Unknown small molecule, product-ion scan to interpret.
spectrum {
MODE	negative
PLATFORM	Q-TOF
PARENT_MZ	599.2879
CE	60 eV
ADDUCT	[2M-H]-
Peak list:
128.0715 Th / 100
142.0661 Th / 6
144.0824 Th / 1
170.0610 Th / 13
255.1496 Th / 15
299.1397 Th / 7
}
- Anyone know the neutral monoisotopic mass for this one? 300.1474
- The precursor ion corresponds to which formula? C34H39N4O6-
- Formula: C17H20N2O3
- Proposed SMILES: Cc1cccc2c(CC(=O)N3CCCC(C(=O)O)C3)c[nH]c12
- Can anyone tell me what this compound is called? 1-[2-(7-methyl-1H-indol-3-yl)acetyl]piperidine-3-carboxylic acid
